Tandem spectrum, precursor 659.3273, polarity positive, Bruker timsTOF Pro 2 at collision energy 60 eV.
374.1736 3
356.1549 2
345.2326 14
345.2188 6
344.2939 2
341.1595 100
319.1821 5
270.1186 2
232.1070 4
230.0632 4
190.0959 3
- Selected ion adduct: [2M+Na]+
- Which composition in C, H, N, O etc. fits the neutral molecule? C16H22N4O3
- Main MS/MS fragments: 341.1595 C16H22N4NaO3+; 190.0959 C8H13N3NaO+
- Total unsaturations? 8
- Proposed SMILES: CCc1nnc(CC2CCC(NC(=O)c3nc(C)oc3C)C2)o1
